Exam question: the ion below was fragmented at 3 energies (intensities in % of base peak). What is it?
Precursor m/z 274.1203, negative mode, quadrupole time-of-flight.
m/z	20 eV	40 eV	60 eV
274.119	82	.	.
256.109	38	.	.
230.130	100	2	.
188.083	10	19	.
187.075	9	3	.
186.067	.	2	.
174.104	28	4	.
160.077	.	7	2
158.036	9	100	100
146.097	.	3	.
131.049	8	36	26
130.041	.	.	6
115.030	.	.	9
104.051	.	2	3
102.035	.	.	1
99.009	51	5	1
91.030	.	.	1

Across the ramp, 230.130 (C13H16N3O-) is the base peak at the low end and 158.036 (C8H4N3O-) at the high end.
Precursor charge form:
[M-H]-
What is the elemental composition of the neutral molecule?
C14H17N3O3
Report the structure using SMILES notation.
CC(C)n1cc2ccc(NC(=O)CCC(=O)O)cc2n1
Name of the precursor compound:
3-{[2-(propan-2-yl)-2H-indazol-6-yl]carbamoyl}propanoic acid
